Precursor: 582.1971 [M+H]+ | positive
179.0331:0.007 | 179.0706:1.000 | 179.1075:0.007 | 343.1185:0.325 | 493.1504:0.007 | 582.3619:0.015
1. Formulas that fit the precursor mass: C20H35ClF3N5O7S (+0.1 ppm), C30H31NO11 (+0.2 ppm), C24H39Cl2FN5O2PS (-4.3 ppm), C29H30Cl2FN7O (+4.4 ppm); 308 CHNOPSFCl formulas within 5 ppm
2. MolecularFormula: C30H31NO11
3. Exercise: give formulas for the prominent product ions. 343.1185 C19H19O6+, 179.0706 C10H11O3+
4. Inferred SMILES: COc1cc(C)c(C(=O)Oc2cc(C)c(C(=O)Oc3cc(C)c(C(=O)NC(C)C(=O)O)c(O)c3)c(OC)c2)c(OC)c1
5. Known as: Amidepsine E
6. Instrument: Orbitrap ID-X
7. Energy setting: NCE 15%
